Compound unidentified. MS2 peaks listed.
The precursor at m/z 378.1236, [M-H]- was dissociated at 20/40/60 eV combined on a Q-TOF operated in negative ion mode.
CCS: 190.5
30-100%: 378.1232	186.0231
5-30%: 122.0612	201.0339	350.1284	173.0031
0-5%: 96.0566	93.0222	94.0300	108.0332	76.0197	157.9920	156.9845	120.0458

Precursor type [M-H]-; M(neutral) = 378.1236 + 1.0073 = 379.1309 Da.
Taking C16H21N5O4S from the 114 candidates at 10 ppm (-1.4 ppm error, RDBE 9).
Main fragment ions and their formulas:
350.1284 C15H20N5O3S-, loss of carbon monoxide (CO)
201.0339 C7H9N2O3S-, loss of C9H11N3O
186.0231 C7H8NO3S-, loss of C9H12N4O
173.0031 C5H5N2O3S-, loss of C11H15N3O
122.0612 C7H8NO-, loss of C9H12N4O3S
96.0566 C4H6N3-, loss of C12H14N2O4S
Pretty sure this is CCOc1ccc(S(=O)(=O)NC2CCCN(c3ccnn3C)C2=O)cn1 - formula checks out as C16H21N5O4S.
